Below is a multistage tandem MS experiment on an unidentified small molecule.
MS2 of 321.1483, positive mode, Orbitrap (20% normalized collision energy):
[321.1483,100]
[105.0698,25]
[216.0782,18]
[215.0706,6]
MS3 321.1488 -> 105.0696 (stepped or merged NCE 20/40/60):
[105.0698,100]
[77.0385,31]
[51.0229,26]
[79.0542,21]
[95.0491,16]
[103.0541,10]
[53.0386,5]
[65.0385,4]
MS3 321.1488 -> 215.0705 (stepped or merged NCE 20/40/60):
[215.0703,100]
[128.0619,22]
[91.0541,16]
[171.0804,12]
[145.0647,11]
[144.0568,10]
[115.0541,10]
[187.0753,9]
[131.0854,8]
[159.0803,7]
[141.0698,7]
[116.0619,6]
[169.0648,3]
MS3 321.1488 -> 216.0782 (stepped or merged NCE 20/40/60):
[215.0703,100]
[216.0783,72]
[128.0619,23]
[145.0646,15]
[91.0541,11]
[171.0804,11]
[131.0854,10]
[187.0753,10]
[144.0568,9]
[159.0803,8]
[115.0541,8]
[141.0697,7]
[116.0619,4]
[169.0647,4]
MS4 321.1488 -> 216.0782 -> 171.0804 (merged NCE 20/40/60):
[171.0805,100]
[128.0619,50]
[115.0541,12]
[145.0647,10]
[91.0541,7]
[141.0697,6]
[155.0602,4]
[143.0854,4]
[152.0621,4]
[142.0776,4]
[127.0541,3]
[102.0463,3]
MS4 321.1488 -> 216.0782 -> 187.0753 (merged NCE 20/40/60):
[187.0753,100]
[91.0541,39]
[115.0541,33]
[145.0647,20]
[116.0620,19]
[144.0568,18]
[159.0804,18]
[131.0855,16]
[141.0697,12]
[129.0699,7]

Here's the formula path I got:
C21H21O3+ -(C13H12O3)-> C8H9+
C21H21O3+ -(C8H10)-> C13H11O3+
C21H21O3+ -(C8H9)-> C13H12O3+ -(CHO2)-> C12H11O+
C21H21O3+ -(C8H9)-> C13H12O3+ -(CHO)-> C12H11O2+
Adduct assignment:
[M+H]+
Formula:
C21H20O3
What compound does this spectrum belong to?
7-methyl-9-[(3-methylbenzyl)oxy]-2,3-dihydrocyclopenta[c]chromen-4(1H)-one
Top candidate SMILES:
Cc1cccc(COc2cc(C)cc3oc(=O)c4c(c23)CCC4)c1
